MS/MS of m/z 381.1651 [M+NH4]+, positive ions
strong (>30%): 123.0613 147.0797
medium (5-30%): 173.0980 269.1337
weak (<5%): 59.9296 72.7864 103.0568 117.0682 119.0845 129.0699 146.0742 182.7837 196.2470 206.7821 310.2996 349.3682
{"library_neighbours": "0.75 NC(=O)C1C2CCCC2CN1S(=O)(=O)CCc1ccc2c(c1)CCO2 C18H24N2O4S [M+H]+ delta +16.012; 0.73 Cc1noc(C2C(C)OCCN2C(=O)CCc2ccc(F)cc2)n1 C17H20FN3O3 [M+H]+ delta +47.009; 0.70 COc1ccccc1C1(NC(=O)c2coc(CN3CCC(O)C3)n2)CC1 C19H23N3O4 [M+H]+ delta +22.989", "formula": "C19H22FNO3S", "smiles": "CC(c1ccccc1F)N(C)S(=O)(=O)CCc1ccc2c(c1)CCO2", "instrument": "Bruker timsTOF Pro 2", "collision_energy": "40 eV", "ccs": "266.3"}
